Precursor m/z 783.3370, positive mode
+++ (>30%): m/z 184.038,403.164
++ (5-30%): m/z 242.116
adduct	[2M+Na]+
neutral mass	380.1736
formula	C22H24N2O4
fragments	242.116 C15H16NO2+, 184.038 C9H7NNaO2+
smiles	O=C(OCc1cccc(C(=O)N2CCCCC2)c1)c1cc2c([nH]c1=O)CCC2
instrument	Bruker timsTOF Pro 2
collision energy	60 eV
ccs	288.4
